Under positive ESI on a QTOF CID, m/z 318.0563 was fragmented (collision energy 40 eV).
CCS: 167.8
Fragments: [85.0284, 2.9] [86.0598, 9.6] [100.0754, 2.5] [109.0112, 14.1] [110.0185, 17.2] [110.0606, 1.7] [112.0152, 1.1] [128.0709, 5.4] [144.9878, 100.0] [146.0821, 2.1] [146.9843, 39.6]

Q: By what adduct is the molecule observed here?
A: [M+H]+
Q: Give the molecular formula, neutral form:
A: C13H16ClNO4S
Q: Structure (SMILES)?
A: CC(C(=O)N1CCOC(CC(=O)O)C1)c1ccc(Cl)s1
